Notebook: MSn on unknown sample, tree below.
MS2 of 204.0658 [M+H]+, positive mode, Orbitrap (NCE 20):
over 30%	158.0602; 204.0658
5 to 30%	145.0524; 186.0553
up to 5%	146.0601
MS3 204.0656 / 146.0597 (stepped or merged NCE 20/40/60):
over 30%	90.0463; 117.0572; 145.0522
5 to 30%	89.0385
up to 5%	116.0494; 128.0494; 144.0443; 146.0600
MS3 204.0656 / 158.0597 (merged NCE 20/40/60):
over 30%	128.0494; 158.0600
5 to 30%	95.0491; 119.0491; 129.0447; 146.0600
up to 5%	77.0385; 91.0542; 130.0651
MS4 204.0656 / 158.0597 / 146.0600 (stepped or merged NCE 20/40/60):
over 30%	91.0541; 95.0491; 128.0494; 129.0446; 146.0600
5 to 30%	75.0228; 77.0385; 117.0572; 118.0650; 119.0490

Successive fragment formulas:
C11H10NO3+, minus C2H2O2 gives C9H8NO+
C11H10NO3+, minus CH2O2 gives C10H8NO+, minus C gives C9H8NO+
Molecular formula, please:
C11H9NO3
Structure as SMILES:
O=C(O)COc1cccc2cccnc12
